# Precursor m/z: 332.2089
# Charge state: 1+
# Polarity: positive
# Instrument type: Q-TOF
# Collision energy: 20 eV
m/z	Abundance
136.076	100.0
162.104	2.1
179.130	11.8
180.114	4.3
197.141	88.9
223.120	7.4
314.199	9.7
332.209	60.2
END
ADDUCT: [M+H]+
FORMULA: C17H25N5O2
SMILES: CC(C)c1[nH]ccc1C(=O)NCC1CC(c2nncn2C)CC1O
